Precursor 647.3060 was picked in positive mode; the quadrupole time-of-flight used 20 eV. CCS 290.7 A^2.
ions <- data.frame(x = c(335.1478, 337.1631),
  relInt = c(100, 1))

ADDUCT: [2M+Na]+
FORMULA: C17H20N4O2
PRECURSOR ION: C34H40N8NaO4+
